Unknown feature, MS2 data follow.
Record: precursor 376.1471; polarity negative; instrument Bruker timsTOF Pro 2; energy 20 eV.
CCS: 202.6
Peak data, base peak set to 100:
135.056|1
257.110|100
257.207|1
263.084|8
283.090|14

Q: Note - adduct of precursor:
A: [M-H]-
Q: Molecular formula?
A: C22H20FN3O2
Q: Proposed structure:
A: O=C(Nc1ccccc1)Nc1ccc(C(=O)NCCc2ccccc2F)cc1
